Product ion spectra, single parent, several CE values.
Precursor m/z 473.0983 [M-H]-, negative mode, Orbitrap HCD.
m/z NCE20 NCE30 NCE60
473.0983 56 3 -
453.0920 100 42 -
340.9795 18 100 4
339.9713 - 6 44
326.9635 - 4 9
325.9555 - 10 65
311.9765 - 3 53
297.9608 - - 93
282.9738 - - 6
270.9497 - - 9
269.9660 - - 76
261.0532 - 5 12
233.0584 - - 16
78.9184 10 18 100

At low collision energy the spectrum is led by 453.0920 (C22H22BrN4O2-); at high energy, 78.9184 (Br-) takes over.
1. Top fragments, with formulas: 453.0920 C22H22BrN4O2-, 340.9795 C15H8BrN3O2-, 339.9713 C15H7BrN3O2-, 325.9555 C14H5BrN3O2-, 311.9765 C14H7BrN3O-, 78.9184 Br-
2. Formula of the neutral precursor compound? C22H24BrFN4O2
3. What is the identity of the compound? Vandetanib
4. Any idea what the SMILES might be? COc1cc2c(Nc3ccc(Br)cc3F)ncnc2cc1OCC1CCN(C)CC1
